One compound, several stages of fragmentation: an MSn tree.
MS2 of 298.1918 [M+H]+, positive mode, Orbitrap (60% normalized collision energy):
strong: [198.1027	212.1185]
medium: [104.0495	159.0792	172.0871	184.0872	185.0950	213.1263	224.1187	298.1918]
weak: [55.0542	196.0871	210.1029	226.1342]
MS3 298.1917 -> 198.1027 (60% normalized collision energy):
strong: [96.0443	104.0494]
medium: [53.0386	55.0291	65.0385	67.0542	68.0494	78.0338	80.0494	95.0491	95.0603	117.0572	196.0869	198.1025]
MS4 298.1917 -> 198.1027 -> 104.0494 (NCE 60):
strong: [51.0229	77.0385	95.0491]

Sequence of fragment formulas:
C18H24N3O+ -(C6H12O)-> C12H12N3+
FORMULA: C18H23N3O
SMILES: c1ccc(-c2nnc3n2CCCCC3C2CCOCC2)cc1
